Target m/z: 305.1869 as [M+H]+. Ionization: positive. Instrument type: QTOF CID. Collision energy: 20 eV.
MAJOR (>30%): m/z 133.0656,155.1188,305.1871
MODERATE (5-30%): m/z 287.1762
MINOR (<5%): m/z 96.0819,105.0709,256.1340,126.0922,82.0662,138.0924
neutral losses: H2O (water) to 287.1762
formula: C17H24N2O3
smiles: Cc1c(C)cccc1C(=O)N1CCCC(O)(CC(=O)NC)C1
